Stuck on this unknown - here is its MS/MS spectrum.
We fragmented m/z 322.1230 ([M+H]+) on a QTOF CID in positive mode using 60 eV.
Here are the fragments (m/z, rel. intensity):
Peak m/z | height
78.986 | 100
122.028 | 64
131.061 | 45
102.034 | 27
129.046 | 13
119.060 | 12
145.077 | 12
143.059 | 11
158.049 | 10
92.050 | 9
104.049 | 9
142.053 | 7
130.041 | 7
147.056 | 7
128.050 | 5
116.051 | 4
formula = C15H19N3O3S
groups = amide; nitrile; sulfonamide; benzene ring
smiles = CN(CC(=O)N(c1cccc(C#N)c1)C1CCC1)S(C)(=O)=O
name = N-(3-cyanophenyl)-N-cyclobutyl-2-(N-methylmethanesulfonamido)acetamide
